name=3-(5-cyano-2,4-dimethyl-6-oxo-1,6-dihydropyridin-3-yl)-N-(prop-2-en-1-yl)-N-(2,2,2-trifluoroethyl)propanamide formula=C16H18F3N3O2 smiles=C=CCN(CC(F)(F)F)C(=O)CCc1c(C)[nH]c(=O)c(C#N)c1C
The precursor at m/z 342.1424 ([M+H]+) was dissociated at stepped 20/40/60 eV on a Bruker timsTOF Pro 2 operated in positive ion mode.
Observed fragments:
peak_mz:
106.066 116.050 118.057 133.077 140.069 143.061 161.072 175.087 203.082 342.144
Abundance:
3 4 2 5 3 2 60 5 6 100
ann:
- - - - [C5H9F3N+] - - - [C11H11N2O2+] [C16H19F3N3O2+]
CCS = 174.6
